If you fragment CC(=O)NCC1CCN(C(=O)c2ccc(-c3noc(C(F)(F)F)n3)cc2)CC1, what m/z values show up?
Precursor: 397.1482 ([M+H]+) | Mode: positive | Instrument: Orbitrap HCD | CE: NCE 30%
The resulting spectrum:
| m/z | rel. int. |
|---|---|
| 241.0219 | 100 |
| 98.0962 | 95 |
| 397.1481 | 7 |
| 355.1373 | 6 |
| 338.1110 | 4 |
| 139.1228 | 4 |
